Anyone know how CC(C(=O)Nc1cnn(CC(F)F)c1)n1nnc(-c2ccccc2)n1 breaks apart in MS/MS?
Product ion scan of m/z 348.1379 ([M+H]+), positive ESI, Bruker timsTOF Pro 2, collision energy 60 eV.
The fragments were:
       MZ       int assignment
-----------------------------
   72.026       370
   77.039       306
   79.030       347
   84.026       611
   99.036       878
  100.020       214
  104.050       662
  106.041       299
  107.025       270  C5H3N2O+
  111.036       845
  119.042       226
  126.047       264
  127.031       322
  154.042       456 C6H5FN3O+
  170.072       402 C7H9FN3O+
  174.048       999 C6H6F2N3O+
CCS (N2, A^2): 190.1
